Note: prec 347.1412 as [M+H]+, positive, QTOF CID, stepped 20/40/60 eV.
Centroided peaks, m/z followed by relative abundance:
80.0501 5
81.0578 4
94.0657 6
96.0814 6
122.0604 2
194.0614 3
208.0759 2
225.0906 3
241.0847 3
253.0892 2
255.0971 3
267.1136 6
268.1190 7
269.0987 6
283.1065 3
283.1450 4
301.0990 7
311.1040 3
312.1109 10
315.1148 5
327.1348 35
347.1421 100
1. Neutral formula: C18H19FN2O4
2. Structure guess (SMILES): C(=O)(O)c1cnc(C=Cc2c(OC)cc(F)cc2OC)nc1C(C)C
